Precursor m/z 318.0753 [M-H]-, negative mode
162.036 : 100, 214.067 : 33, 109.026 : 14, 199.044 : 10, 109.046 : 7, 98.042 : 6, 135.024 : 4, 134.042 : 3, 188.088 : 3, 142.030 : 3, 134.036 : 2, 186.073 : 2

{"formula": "C14H13F4NO3", "fragments": "214.067 C13H9FNO-, 162.036 C9H5FNO-, 109.046 C7H6F-, 109.026 C4H4F3-", "smiles": "Cc1c(F)cccc1C(=O)N1CCC(C(=O)O)(C(F)(F)F)C1", "name": "1-(3-fluoro-2-methylbenzoyl)-3-(trifluoromethyl)pyrrolidine-3-carboxylic acid", "instrument": "Bruker timsTOF Pro 2", "collision_energy": "40 eV", "ccs": "236.8"}
